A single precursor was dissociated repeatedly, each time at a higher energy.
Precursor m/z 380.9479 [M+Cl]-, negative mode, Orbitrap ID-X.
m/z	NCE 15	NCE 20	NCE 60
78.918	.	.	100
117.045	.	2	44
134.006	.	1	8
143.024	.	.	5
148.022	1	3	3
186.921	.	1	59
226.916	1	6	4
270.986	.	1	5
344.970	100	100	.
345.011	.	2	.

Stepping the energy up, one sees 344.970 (C15H10BrN2OS-) lose its lead to 78.918 (Br-).
1. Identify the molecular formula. C15H11BrN2OS
2. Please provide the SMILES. S(CC(=O)Nc1ccc(C#N)cc1)c1ccc(Br)cc1
